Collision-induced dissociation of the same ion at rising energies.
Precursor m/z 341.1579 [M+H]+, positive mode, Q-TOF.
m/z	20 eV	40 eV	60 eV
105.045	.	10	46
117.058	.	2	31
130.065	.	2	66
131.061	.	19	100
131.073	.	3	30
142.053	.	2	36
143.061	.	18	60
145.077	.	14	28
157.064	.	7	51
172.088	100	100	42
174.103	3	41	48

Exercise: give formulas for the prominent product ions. 174.103 C10H12N3+; 143.061 C9H7N2+; 142.053 C9H6N2+; 131.061 C8H7N2+; 105.045 C6H5N2+. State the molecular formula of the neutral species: C16H19F3N4O. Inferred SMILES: Cn1cc(CN2CCC(O)(C(F)(F)F)CC2)c(-c2cccnc2)n1.
